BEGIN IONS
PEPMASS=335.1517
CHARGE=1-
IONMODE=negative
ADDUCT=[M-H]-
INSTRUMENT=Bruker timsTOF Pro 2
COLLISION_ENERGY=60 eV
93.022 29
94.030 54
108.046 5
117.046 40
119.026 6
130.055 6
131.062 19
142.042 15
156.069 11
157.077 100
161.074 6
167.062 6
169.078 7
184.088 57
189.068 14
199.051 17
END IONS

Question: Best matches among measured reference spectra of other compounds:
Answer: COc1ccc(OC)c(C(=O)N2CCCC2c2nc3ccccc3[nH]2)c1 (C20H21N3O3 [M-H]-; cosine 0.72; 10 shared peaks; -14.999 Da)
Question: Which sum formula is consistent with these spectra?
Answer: C19H20N4O2
Question: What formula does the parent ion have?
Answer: C19H19N4O2-
Question: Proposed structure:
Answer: CCn1c(C2CCCN2C(=O)c2cc[nH]c(=O)c2)nc2ccccc21
